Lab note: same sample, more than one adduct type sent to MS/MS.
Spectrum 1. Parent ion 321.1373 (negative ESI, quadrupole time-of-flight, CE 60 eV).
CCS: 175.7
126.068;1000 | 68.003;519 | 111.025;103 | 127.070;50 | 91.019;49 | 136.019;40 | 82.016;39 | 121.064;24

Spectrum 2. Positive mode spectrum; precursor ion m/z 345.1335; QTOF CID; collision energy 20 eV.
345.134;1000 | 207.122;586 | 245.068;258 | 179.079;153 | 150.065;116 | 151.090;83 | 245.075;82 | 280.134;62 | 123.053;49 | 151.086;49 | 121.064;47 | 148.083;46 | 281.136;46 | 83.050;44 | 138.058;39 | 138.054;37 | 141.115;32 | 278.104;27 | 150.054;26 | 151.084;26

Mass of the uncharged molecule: 322.1446 from 321.1373 as [M-H]-, 322.1443 from 345.1335 as [M+Na]+.
What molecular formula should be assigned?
C15H19FN4O3
Annotate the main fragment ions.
from the [M-H]- precursor, 111.025 C6H4FO-; 91.019 C6H3O-; 82.016 C3H2N2O-; 68.003 C2N2O-
What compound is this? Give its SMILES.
CN(C)Cc1nc(C(C)(C)NC(=O)c2ccc(F)cc2O)no1
Which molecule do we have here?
N-(2-{5-[(dimethylamino)methyl]-1,2,4-oxadiazol-3-yl}propan-2-yl)-4-fluoro-2-hydroxybenzamide
